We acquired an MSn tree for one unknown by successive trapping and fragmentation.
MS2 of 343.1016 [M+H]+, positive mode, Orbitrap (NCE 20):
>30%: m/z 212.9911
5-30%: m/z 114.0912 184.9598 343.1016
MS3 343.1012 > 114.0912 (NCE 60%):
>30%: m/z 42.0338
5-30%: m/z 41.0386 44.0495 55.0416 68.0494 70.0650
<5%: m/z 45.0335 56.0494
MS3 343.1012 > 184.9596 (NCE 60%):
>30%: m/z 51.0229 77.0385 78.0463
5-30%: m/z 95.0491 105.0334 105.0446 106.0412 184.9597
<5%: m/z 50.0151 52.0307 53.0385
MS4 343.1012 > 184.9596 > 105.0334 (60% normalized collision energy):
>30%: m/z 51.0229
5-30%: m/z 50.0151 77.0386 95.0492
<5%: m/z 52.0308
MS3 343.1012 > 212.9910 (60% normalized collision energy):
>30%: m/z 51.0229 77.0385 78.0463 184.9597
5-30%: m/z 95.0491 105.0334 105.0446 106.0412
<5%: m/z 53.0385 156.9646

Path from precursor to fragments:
C15H24BrN2O2+ -(C9H12BrNO)-> C6H12NO+
C15H24BrN2O2+ -(C8H18N2O)-> C7H6BrO+
C15H24BrN2O2+ -(C6H14N2O)-> C9H10BrO+
Question: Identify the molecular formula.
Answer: C15H23BrN2O2
Question: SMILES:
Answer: CCOc1ccc(CNCCN2CCOCC2)cc1Br
Question: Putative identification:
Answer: N-(3-bromo-4-ethoxybenzyl)-2-(morpholin-4-yl)ethanamine
